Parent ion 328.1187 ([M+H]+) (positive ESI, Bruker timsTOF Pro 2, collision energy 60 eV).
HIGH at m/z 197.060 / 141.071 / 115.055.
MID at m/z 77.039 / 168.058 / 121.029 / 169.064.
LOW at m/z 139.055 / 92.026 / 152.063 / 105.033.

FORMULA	C18H17NO5
GROUPS	carboxylic acid, amide, benzene ring, morpholine
SMILES	N1(C(=O)c2ccccc2Oc2ccccc2)CCOC(C(=O)O)C1
NAME	4-(2-phenoxybenzoyl)morpholine-2-carboxylic acid
